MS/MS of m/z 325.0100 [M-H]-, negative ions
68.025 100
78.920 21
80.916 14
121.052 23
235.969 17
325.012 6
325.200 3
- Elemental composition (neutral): C12H12BrFN4O
- Formula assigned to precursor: C12H11BrFN4O-
- Assign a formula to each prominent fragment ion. 121.052 C5H5N4-, 78.920 Br-, 68.025 C2H2N3-
- RDB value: 8
- Connectivity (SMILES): CC(C(=O)NCc1cc(Br)ccc1F)n1cncn1
- Instrument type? Bruker timsTOF Pro 2
- Which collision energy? stepped 20/40/60 eV
- CCS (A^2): 164.0
